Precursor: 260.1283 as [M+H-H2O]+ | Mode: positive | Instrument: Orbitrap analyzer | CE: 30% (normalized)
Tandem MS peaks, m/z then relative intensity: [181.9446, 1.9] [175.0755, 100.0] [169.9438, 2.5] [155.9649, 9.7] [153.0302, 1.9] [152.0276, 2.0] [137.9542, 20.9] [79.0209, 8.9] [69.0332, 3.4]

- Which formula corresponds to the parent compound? C15H19NO4
- What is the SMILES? CC(CNC(=O)c1cccc(C2CCOC2)c1)C(=O)O
